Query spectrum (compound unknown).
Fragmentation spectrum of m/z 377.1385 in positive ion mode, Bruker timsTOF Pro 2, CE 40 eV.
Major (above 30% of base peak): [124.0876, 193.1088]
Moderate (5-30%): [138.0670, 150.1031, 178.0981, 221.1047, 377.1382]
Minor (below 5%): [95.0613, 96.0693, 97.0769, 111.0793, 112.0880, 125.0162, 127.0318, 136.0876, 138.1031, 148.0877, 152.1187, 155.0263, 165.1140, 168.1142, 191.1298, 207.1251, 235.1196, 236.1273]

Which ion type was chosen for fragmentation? [M+H]+. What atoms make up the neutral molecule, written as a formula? C18H21ClN4O3. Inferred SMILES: N1(c2cc(C)nn2C)CCC(NC(=O)COc2ccc(Cl)c(C)c2)C1=O.
